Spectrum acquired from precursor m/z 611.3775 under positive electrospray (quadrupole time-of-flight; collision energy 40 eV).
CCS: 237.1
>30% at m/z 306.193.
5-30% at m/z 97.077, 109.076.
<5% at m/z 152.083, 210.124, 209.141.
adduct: [2M+H]+
formula: C15H23N5O2
fragments: 306.193 C15H24N5O2+; 210.124 C10H16N3O2+; 152.083 C7H10N3O+; 109.076 C6H9N2+; 97.077 C5H9N2+
smiles: CCC(NC(=O)NCc1c(C)n[nH]c1C)c1c(C)noc1C
